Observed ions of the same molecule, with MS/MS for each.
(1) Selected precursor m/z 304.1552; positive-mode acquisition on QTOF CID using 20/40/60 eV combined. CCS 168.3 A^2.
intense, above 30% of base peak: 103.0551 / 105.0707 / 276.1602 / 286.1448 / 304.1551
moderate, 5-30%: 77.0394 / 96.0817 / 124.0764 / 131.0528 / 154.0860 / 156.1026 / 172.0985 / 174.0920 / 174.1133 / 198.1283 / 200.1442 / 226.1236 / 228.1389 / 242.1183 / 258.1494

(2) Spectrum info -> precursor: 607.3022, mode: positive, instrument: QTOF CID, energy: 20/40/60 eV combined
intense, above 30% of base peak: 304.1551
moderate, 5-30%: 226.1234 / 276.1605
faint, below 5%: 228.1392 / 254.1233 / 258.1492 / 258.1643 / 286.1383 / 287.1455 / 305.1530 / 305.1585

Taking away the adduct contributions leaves 303.1479 from 304.1552 as [M+H]+; 303.1475 from 607.3022 as [2M+H]+.
Give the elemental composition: C17H21NO4
Key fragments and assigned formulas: from the [2M+H]+ precursor, 304.1551 C17H22NO4+, 276.1605 C16H22NO3+, 226.1234 C15H16NO+
Assigned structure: COCC1(C(=O)O)CCCN(C(=O)C2Cc3ccccc32)C1
